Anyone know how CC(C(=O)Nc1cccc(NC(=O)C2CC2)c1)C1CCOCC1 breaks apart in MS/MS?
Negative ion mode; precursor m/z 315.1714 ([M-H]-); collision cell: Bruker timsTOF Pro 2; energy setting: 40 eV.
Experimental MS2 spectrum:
'90.0352' '3' "C6H4N-" | '107.0615' '22' "C6H7N2-" | '133.0402' '10' "C7H5N2O-" | '134.0602' '2' "C8H8NO-" | '175.0873' '100' "C10H11N2O-" | '201.0664' '24' "C11H9N2O2-" | '229.0981' '7' "C13H13N2O2-" | '247.1455' '12' "C14H19N2O2-" | '273.1253' '7' "C15H17N2O3-" | '285.1608' '2' "C17H21N2O2-" | '315.1715' '43' "C18H23N2O3-"
